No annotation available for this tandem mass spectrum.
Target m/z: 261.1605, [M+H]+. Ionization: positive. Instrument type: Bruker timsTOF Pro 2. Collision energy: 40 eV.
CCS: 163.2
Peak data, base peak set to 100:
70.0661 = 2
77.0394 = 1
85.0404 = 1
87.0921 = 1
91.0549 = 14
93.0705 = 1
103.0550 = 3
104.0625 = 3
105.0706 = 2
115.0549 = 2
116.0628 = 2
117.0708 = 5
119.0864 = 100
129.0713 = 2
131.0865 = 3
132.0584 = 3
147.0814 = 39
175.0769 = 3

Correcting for [M+H]+, the parent compound comes out at 261.1605 - 1.0073 = 260.1532 Da.
Exam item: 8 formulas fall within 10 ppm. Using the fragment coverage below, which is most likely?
C8H20N8S +0.2 ppm, 15%
C12H21FN2O3 -1.5 ppm, 3%
C15H20N2O2 +2.9 ppm, 100%
C10H21ClN6 +6.2 ppm, 4%
C8H17FN8O +8.8 ppm, 95%
The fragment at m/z 175.0769 argues against C8H17FN8O, since only C15H20N2O2 gives a fit, namely C11H11O2+.
The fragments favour C15H20N2O2 (+2.9 ppm; RDBE 7).
Reading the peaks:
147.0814 C10H11O+, loss of C5H10N2O
119.0864 C9H11+, loss of C6H10N2O2
117.0708 C9H9+, loss of C6H12N2O2
91.0549 C7H7+, loss of C8H14N2O2; benzyl/tropylium
Assign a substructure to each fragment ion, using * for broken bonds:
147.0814 *C1Cc2cc(C)c(C)cc2O1
119.0864 *Cc1cc(C)c(C)cc1*
117.0708 *Cc1cc(C)c(C)cc1*
Match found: C15H20N2O2 / Cc1cc2c(cc1C)OC(C(=O)N1CCC(N)C1)C2
